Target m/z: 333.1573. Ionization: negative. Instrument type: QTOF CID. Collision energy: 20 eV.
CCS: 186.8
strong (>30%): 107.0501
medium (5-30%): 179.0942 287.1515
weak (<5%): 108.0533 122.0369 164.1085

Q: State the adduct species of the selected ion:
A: [M+HCOO]-
Q: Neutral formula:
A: C15H20N4O2
Q: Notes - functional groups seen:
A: urea, benzene ring, pyrazole
Q: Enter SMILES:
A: Cc1ccccc1OC(C)CNC(=O)Nc1cnn(C)c1
